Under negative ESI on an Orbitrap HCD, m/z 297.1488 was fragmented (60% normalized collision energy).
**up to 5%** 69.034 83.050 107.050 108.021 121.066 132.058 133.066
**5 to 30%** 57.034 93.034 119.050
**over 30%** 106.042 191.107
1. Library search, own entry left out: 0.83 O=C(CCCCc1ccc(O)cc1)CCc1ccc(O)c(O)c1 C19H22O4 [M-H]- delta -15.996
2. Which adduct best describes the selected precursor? [M-H]-
3. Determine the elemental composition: C19H22O3
4. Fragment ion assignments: 191.107 C12H15O2-, 119.050 C8H7O-, 106.042 C7H6O-, 93.034 C6H5O-, 57.034 C3H5O-
5. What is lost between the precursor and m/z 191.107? C7H6O
6. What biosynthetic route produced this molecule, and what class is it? Shikimates and Phenylpropanoids > Diarylheptanoids > Linear diarylheptanoids
7. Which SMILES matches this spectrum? O=C(CCCCc1ccc(O)cc1)CCc1ccc(O)cc1
8. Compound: Acerogenin G
